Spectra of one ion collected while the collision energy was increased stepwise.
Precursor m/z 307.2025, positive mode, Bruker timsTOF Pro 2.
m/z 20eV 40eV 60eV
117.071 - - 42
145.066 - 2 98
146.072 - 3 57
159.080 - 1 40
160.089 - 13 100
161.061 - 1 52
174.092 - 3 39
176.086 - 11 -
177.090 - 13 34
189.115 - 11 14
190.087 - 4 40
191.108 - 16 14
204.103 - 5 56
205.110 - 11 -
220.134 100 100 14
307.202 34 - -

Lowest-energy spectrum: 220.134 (C13H18NO2+) on top. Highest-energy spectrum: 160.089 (C11H12O+) on top.
{"adduct": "[M+H]+", "formula": "C17H26N2O3", "smiles": "CCNC(=O)CCN1CCc2cc(OC)c(OC)cc2CC1"}
